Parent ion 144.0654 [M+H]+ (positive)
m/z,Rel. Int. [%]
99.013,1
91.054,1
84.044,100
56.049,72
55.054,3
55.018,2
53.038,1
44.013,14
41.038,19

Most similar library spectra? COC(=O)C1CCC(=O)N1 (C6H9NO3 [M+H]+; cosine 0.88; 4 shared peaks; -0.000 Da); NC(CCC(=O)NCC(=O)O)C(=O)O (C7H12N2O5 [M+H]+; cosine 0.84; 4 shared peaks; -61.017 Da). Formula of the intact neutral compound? C6H9NO3. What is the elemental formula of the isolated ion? C6H10NO3+. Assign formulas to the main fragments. 84.044 C4H6NO+; 56.049 C3H6N+; 41.038 C3H5+. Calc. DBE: 3. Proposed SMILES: O=C(O)CC1CCC(=O)N1. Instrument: Orbitrap ID-X. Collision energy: 60% (normalized).
